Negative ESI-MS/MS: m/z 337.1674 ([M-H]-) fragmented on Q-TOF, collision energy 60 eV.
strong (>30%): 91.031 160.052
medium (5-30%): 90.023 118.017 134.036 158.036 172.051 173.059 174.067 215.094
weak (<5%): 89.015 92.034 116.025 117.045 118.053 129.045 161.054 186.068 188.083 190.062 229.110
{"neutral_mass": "338.1743", "precursor_ion": "C19H21N4O2-", "fragments": "215.094 C11H11N4O-, 160.052 C8H6N3O-, 118.017 C6H2N2O-, 91.031 C5H3N2-, 90.023 C5H2N2-", "formula": "C19H22N4O2", "groups": "amide, alcohol, tertiary amine, nitrile, benzene ring, piperidine", "smiles": "N#Cc1c[nH]c(C(=O)NC2CN(Cc3ccccc3)CCC2CO)c1"}
